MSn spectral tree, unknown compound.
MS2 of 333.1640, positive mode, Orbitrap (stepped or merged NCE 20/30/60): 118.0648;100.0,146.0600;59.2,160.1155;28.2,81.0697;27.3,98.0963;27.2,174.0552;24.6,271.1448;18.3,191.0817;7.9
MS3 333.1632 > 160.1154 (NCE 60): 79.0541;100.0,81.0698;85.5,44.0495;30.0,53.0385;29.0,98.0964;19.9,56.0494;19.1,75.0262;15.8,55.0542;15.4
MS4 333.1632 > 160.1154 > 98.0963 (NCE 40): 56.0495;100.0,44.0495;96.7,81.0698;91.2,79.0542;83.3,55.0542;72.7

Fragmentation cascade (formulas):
C18H25N2O2S+ -(C10H7NO2)-> C8H18NS+ -(C2H6S)-> C6H12N+
Adduct:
[M+H]+
What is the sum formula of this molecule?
C18H24N2O2S
Structure, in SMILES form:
CCSC1CCCCN(C(=O)CN2C(=O)Cc3ccccc32)C1
